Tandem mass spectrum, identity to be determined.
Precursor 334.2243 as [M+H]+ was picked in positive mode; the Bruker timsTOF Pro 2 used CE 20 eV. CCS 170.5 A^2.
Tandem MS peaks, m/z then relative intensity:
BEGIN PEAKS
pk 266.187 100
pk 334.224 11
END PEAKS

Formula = C17H27N5O2
Smiles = O=C(C1OCCC1Cn1ccnc1)N1CCN(C2CCNC2)CC1
Name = rac-1-[(2R,3R)-3-[(1H-imidazol-1-yl)methyl]oxolane-2-carbonyl]-4-(pyrrolidin-3-yl)piperazine
